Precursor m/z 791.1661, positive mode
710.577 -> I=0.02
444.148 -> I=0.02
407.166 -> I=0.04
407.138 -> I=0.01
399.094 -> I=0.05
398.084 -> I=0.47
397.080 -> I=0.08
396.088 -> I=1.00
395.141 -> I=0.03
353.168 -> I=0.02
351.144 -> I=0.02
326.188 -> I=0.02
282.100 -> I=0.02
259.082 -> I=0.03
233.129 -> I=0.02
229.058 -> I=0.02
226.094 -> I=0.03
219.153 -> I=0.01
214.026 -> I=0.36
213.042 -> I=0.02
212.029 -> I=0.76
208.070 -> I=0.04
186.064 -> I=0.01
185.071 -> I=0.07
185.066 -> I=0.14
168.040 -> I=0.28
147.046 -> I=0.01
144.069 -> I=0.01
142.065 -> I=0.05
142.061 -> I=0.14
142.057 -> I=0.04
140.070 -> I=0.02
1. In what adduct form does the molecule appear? [2M+H]+
2. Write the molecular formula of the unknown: C16H15ClFN5O4
3. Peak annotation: 168.040 C6H6N3O3+, 142.061 C5H8N3O2+
4. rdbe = 11
5. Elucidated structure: O=C1NC(=O)C2(CN(C(=O)NC3CC(=O)N(c4ccc(Cl)c(F)c4)C3)C2)N1
6. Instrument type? Bruker timsTOF Pro 2
7. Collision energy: stepped 20/40/60 eV
8. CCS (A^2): 268.4
